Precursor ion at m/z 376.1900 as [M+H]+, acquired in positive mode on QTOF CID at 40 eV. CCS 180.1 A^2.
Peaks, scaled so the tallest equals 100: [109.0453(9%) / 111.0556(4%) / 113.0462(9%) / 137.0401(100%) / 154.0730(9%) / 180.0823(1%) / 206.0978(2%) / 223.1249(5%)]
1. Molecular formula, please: C17H22FN7O2
2. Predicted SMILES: O=C(NC(C)c1nnnn1C)N1CCN(C(=O)c2ccc(C)c(F)c2)CC1
